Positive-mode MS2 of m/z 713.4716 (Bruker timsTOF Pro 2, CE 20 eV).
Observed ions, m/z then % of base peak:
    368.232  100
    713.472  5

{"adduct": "[2M+Na]+", "formula": "C20H31N3O2", "precursor_ion": "C40H62N6NaO4+", "fragments": "368.232 C20H31N3NaO2+"}
